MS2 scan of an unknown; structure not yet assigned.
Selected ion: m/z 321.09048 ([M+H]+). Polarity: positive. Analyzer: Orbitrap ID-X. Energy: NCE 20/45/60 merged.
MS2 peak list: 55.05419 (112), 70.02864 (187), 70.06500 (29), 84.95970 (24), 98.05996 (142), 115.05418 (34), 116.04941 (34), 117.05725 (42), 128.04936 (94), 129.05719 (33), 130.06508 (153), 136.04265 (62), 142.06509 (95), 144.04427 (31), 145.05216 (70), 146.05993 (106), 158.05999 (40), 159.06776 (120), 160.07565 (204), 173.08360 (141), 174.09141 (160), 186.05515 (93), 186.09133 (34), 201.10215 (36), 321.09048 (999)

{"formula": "C15H16N2O4S", "groups": "amide; sulfone; methoxy; benzene ring; pyridine", "smiles": "COc1cc(C(=O)N2CCS(=O)(=O)CC2)c2ccccc2n1"}
